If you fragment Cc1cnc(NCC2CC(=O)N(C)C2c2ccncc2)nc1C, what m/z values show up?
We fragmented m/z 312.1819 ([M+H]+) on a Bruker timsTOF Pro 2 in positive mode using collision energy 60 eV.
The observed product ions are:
[130.066, 999], [136.088, 934], [107.061, 628], [117.058, 596], [80.051, 549], [105.046, 438], [124.088, 226], [103.055, 218], [94.066, 181], [120.081, 143], [145.077, 138], [121.077, 130], [146.084, 108], [162.104, 86], [147.090, 83], [77.039, 82], [91.055, 81], [161.106, 81], [132.082, 77], [106.066, 67]
CCS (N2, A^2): 175.6
